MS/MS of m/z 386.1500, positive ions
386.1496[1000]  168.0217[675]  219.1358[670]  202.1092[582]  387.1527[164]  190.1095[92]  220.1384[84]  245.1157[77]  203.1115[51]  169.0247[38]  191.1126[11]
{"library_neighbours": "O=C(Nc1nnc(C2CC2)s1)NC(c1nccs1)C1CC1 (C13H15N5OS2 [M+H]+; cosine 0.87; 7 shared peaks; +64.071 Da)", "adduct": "[M+H]+", "neutral_mass": "385.1418", "formula": "C18H20ClN7O", "groups": "amide, aniline nitrogen, benzene ring, pyrazole, aryl chloride", "smiles": "CCc1nnc(C2CN(C(=O)c3ccc(Cl)cc3NC)Cc3c[nH]nc32)[nH]1", "instrument": "Bruker timsTOF Pro 2", "collision_energy": "20 eV", "ccs": "191.3"}
